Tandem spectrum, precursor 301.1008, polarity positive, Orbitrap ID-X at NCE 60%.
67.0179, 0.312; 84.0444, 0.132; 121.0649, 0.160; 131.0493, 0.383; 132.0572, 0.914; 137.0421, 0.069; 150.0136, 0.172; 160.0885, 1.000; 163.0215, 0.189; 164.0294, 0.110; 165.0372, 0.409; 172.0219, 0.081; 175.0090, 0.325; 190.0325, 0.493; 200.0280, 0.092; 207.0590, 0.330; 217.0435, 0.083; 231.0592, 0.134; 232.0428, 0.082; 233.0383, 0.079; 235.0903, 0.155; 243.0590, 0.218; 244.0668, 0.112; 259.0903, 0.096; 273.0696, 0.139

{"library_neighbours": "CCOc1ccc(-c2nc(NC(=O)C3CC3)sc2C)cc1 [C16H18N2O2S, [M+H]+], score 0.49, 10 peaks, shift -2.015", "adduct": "[M+H]+", "candidate_formulas": "C16H16N2O2S (+0.9 ppm), C12H19ClF2O4 (-1.6 ppm), C8H20N4O4S2 (+3.1 ppm); 22 CHNOPSFCl formulas within 5 ppm", "formula": "C16H16N2O2S", "neutral_losses": "C2H4 (ethylene) to 273.0696", "groups": "benzene ring, thiazole, pyrimidine", "smiles": "Cc1cc(=O)nc2sc(C)c(-c3ccc(OCC)cc3)n12"}
